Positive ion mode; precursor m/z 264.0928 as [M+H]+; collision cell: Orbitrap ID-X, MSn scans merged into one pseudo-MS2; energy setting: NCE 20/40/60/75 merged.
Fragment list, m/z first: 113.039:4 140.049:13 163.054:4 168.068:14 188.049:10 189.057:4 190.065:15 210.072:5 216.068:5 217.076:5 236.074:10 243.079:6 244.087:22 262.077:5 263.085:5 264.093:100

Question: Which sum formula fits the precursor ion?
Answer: C16H11FN3+
Question: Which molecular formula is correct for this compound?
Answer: C16H10FN3
Question: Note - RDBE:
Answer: 13
Question: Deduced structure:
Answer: n1ccc2[nH]c3cc(-c4ccc(F)nc4)ccc3c2c1
